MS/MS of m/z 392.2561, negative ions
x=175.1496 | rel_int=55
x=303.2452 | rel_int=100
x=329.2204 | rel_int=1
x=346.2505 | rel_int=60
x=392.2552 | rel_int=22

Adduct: [M+HCOO]-
Candidate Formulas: C20H33N3O2 (+1.8 ppm), C15H34ClN7 (+4.2 ppm), C13H30FN9O (+6.2 ppm); 12 CHNOPSFCl formulas within 10 ppm
Formula: C20H33N3O2
Fragments: 346.2505 C20H32N3O2-, 303.2452 C19H31N2O-, 175.1496 C13H19-
Neutral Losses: CH2O2 (formic acid from the adduct) to 346.2505
Smiles: c1c(C(C)(C)C)cc(C)c(CCNC(=O)C(NC(N)=O)C(C)C)c1C
Instrument: Bruker timsTOF Pro 2
Collision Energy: 20/40/60 eV combined
Ccs: 206.7
